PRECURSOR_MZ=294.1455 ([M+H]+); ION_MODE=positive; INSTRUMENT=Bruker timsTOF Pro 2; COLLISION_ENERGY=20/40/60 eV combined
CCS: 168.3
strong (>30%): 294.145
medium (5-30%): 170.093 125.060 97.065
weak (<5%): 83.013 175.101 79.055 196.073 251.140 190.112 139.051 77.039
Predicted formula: C14H19N3O4
Putative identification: 5-(1-{2-oxabicyclo[4.1.0]heptane-7-carbonyl}piperidin-4-yl)-2,3-dihydro-1,3,4-oxadiazol-2-one
Putative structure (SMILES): O=C(C1C2CCCOC21)N1CCC(c2n[nH]c(=O)o2)CC1
